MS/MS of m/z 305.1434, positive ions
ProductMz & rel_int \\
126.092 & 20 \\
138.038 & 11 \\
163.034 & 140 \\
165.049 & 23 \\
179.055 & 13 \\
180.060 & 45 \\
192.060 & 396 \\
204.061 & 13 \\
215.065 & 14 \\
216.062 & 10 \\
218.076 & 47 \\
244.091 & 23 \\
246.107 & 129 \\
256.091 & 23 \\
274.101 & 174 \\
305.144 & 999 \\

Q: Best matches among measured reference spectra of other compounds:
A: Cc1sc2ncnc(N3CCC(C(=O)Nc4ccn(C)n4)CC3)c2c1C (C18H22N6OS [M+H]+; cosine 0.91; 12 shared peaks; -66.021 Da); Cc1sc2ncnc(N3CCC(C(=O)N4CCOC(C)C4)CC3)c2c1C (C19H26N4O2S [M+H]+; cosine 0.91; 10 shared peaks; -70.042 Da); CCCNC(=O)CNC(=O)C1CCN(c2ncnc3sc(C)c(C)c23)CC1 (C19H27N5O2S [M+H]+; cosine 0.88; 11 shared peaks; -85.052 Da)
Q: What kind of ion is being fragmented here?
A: [M+H]+
Q: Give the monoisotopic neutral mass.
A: 304.1358
Q: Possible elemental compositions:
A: C15H20N4OS (+1.1 ppm), C12H21FN4O2S (-2.6 ppm), C15H25FOS2 (+10.0 ppm); 32 CHNOPSFCl formulas within 10 ppm
Q: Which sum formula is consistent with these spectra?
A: C15H20N4OS
Q: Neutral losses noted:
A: CH5N (methylamine) to 274.101
Q: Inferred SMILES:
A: Cc1sc2ncnc(N3CCC(C(=O)NC)CC3)c2c1C
Q: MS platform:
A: Bruker timsTOF Pro 2
Q: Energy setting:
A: stepped 20/40/60 eV
Q: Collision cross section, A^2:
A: 169.9
